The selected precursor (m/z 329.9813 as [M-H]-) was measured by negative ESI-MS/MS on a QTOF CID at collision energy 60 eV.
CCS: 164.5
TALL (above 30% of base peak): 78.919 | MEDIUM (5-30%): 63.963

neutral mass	330.9878
precursor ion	C12H13BrNO3S-
fragments	78.919 Br-; 63.963 O2S-
diagnostic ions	78.919 = bromide
formula	C12H14BrNO3S
rdbe	6
groups	amide, sulfone, benzene ring, aryl bromide
smiles	C(=C)CNC(=O)CS(=O)(=O)Cc1ccc(Br)cc1
